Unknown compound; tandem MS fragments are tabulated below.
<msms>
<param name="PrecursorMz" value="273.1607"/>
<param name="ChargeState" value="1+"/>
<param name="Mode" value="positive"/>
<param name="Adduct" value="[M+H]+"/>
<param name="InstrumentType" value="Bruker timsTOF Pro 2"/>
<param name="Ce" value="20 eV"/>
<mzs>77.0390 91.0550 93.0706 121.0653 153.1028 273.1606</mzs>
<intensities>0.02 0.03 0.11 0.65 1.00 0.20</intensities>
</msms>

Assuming [M+H]+, what neutral mass results? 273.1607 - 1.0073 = 272.1534 Da.
Only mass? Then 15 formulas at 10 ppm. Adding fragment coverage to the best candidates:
C9H20N8S +1.0 ppm, 100%
C14H25O3P -2.6 ppm, 100%
C16H20N2O2 +3.5 ppm, 100%
C11H21ClN6 +6.6 ppm, 100%
C11H18F2N6 -9.8 ppm, 100%
In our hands C16H20N2O2 and C9H20N8S covered the product ions equally; we went with C16H20N2O2 (+3.5 ppm, RDBE 8).
My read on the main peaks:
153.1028 C8H13N2O+, loss of C8H8O
121.0653 C8H9O+, loss of C8H12N2O
93.0706 C7H9+, loss of C9H12N2O2
Observed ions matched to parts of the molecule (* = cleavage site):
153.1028 *n1cnc(C(C)(C)C)cc1=O
121.0653 *Cc1ccc(CO)cc1
Answer: 6-tert-butyl-3-{[4-(hydroxymethyl)phenyl]methyl}-3,4-dihydropyrimidin-4-one; C16H20N2O2; CC(C)(C)c1cc(=O)n(Cc2ccc(CO)cc2)cn1
